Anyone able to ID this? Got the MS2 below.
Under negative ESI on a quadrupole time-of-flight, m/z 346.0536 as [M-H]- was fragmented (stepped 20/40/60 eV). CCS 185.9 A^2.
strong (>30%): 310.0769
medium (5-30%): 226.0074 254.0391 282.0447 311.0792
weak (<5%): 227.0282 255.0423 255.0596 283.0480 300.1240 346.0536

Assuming [M-H]-, subtracting the adduct gives 346.0536 + 1.0073 = 347.0609 Da for the neutral.
Mass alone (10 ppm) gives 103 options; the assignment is C15H14ClN5OS, error +0.3 ppm, RDBE 11.
Annotated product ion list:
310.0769 C15H12N5OS-, loss of hydrogen chloride (ClH)
282.0447 C13H8N5OS-, loss of C2H5Cl
Pieces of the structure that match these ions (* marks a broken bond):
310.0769 *C(=Cc1cnn(C)n1)c1nc2sc3c(c2c(=O)[nH]1)CCCC3
Output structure n1(C)ncc(C=C(Cl)c2nc3sc4c(c3c(=O)[nH]2)CCCC4)n1, formula C15H14ClN5OS.
